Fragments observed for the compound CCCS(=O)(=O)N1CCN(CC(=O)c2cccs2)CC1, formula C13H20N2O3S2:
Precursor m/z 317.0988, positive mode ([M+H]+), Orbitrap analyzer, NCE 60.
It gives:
- High: 99.0912 [C5H11N2+]
- Mid: 56.0492 [C3H6N+]	70.0647 [C4H8N+]	97.0102 [C5H5S+]	97.0756 [C5H9N2+]
- Low: 44.0493 [C2H6N+]	83.0600 [C4H7N2+]	84.0678 [C4H8N2+]	205.1001 [C8H17N2O2S+]
